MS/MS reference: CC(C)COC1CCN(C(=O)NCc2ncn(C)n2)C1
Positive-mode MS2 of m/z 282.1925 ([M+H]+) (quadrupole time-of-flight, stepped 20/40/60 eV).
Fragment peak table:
strong (>30%): 96.0562 [C4H6N3+] 139.0622 [C5H7N4O+] 144.1391 [C8H18NO+]
medium (5-30%): 70.0663 [C4H8N+] 170.1183 [C9H16NO2+] 282.1934 [C13H24N5O2+]
weak (<5%): 69.0459 [C3H5N2+] 114.0559 [C5H8NO2+]
